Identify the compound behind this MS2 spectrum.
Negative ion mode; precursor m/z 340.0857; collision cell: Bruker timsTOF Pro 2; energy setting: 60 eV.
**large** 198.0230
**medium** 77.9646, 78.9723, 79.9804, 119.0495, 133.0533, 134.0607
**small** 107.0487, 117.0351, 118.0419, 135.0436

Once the [M-H]- adduct is accounted for, M = 340.0857 + 1.0073 = 341.0930 Da.
formula_candidates=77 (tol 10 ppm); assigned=C15H19NO6S; error=-1.0 ppm; rdbe=7
Annotated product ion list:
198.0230 C8H8NO3S-, loss of C7H10O3
119.0495 C8H7O-, loss of C7H11NO5S
79.9804 H2NO2S-, loss of C15H16O4
78.9723 HNO2S-, loss of C15H17O4
77.9646 NO2S-, loss of C15H18O4
Suggested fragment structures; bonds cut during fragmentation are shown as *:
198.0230 *NS(=O)(=O)c1ccc2c(c1)CCO2
119.0495 *c1ccc2c(c1)CCO2
79.9804 *NS(*)(=O)=O
78.9723 *NS(*)(=O)=O
Match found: C15H19NO6S / O1CCc2cc(S(=O)(=O)NCC3(C(=O)O)CCOCC3)ccc21
